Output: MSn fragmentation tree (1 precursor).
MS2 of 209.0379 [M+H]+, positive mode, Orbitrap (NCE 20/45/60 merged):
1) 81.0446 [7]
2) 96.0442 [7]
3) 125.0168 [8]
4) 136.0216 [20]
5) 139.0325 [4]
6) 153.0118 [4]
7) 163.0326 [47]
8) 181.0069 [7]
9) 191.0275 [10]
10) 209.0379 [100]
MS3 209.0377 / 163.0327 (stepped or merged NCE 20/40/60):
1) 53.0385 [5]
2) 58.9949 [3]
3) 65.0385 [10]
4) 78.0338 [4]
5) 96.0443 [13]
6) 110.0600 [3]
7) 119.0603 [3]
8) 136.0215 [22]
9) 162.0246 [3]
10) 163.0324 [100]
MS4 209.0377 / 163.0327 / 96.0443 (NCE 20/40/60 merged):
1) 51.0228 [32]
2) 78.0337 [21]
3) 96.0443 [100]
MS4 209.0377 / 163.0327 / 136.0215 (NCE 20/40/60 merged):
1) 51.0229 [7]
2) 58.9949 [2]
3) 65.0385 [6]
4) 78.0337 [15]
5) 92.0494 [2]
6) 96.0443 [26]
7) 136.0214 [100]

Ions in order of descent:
C9H9N2O2S+, minus CH2O2 gives C8H7N2S+, minus CHN gives C7H6NS+
{"formula": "C9H8N2O2S", "smiles": "O=C(O)c1c(C2CC2)nc2sccn12"}
